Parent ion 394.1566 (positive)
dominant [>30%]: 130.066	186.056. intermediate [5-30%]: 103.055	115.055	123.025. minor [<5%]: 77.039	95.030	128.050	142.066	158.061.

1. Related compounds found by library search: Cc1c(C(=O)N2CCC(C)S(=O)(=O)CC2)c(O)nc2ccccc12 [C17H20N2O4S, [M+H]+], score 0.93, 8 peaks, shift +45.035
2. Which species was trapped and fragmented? [M+H]+
3. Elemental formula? C22H20FN3O3
4. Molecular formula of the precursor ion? C22H21FN3O3+
5. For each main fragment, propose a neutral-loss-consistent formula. 123.025 C7H4FO+, 95.030 C6H4F+
6. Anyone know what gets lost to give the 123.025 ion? C15H17N3O2
7. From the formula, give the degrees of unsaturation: 14
8. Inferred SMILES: Cc1c(C(=O)N2CCN(C(=O)c3ccc(F)cc3)CC2)c(O)nc2ccccc12
9. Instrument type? Bruker timsTOF Pro 2
10. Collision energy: 60 eV
11. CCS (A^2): 189.0
